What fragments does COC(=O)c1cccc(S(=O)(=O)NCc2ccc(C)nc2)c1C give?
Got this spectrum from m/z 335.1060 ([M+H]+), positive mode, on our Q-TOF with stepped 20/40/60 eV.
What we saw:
Mz:93.059, rel:25, ion:C6H7N+; Mz:106.066, rel:11, ion:C7H8N+; Mz:119.051, rel:4; Mz:121.077, rel:36, ion:C7H9N2+; Mz:180.996, rel:2, ion:C8H5O3S+; Mz:183.012, rel:2, ion:C8H7O3S+; Mz:303.081, rel:46, ion:C15H15N2O3S+; Mz:335.108, rel:100, ion:C16H19N2O4S+
Collision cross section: 167.0
